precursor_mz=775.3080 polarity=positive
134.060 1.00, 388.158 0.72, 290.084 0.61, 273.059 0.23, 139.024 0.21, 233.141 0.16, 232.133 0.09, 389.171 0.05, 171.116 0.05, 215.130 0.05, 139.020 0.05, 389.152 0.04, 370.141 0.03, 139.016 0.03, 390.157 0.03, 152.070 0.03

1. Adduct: [2M+H]+
2. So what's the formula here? C21H25NO4S
3. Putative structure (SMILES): C1CC(O)CCC1NC(=O)c1ccc(CS(=O)(=O)c2ccc(C)cc2)cc1
4. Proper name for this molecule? N-(4-hydroxycyclohexyl)-4-[(4-methylbenzenesulfonyl)methyl]benzamide
5. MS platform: Bruker timsTOF Pro 2
6. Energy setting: 60 eV
7. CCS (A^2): 288.3
